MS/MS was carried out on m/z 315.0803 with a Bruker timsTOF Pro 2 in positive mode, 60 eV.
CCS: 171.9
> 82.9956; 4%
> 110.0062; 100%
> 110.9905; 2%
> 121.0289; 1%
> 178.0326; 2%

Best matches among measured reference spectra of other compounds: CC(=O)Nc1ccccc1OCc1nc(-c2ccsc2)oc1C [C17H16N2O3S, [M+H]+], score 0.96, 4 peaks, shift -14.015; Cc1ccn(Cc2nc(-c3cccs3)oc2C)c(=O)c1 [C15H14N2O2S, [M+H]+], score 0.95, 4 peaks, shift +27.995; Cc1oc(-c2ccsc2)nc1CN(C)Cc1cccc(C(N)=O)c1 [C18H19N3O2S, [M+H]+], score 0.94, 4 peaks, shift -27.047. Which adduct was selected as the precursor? [M+H]+. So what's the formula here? C16H14N2O3S. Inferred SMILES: Cc1oc(-c2ccsc2)nc1COc1ccc(C(N)=O)cc1.
